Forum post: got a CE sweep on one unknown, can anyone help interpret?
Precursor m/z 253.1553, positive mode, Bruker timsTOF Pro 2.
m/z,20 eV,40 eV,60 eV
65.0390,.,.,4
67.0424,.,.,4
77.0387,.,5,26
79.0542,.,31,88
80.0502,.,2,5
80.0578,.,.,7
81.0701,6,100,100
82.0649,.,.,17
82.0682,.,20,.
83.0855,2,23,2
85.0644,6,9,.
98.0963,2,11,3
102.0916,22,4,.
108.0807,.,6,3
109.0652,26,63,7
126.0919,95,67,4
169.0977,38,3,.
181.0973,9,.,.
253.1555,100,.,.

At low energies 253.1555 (C13H21N2O3+) dominates the spectrum; 81.0701 (C6H9+) does so at high energies.
adduct	[M+H-NH3]+
fragments	169.0977 C8H13N2O2+; 126.0919 C7H12NO+; 109.0652 C7H9O+; 102.0916 C5H12NO+; 98.0963 C6H12N+; 83.0855 C6H11+; 82.0649 C5H8N+; 81.0701 C6H9+
formula	C13H23N3O3
smiles	NC(=O)C1CCCCC1NC(=O)NCC1CCCO1
name	2-({[(oxolan-2-yl)methyl]carbamoyl}amino)cyclohexane-1-carboxamide
